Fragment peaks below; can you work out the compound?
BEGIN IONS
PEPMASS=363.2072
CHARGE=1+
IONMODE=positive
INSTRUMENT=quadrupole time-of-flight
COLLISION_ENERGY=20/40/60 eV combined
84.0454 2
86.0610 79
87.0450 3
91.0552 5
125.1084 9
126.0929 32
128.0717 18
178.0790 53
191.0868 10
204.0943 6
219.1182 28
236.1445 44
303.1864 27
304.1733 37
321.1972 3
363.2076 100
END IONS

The [M+H]+ assignment implies a neutral mass of 363.2072 - 1.0073 = 362.1999 Da.
Note: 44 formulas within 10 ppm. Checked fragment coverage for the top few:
C14H28FN6O2P +1.1 ppm, 98%
C23H26N2O2 +1.4 ppm, 100%
C13H24F2N8O2 +2.5 ppm, 84%
C16H23FN8O +5.6 ppm, 91%
Candidate C23H26N2O2 preferred (+1.4 ppm, RDBE 12); candidates such as C14H28FN6O2P achieve the same coverage only with more heteroatom kinds.
Reading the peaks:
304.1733 C21H22NO+, loss of C2H5NO
303.1864 C21H23N2+, loss of C2H4O2
236.1445 C17H18N+, loss of C6H9NO2
219.1182 C17H15+, loss of C6H12N2O2
178.0790 C14H10+, loss of C9H17N2O2
126.0929 C7H12NO+, loss of C16H15NO
86.0610 C4H8NO+, loss of C19H19NO
Explained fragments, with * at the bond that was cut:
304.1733 *CCCC(=O)NCC1CC2c3ccccc3C1c1ccccc12
236.1445 *NCC1CC2c3ccccc3C1c1ccccc12
219.1182 *CC1CC2c3ccccc3C1c1ccccc12
178.0790 *C1c2ccccc2C(*)c2ccccc21
Formula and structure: C23H26N2O2; CC(=O)NCCCC(=O)NCC1CC2c3ccccc3C1c1ccccc12
